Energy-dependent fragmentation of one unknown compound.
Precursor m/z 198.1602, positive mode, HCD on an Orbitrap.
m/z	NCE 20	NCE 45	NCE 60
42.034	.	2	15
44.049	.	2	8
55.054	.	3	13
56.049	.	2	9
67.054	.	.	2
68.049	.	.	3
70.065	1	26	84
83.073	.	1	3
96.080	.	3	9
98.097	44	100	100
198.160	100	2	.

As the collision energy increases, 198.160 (C10H20N3O+) gives way to 98.097 (C6H12N+) as the dominant ion.
ADDUCT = [M+H]+
FRAGMENTS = 98.097 C6H12N+, 70.065 C4H8N+, 55.054 C4H7+, 42.034 C2H4N+
FORMULA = C10H19N3O
SMILES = N1(C2CCCN(C)C2)CCNCC1=O
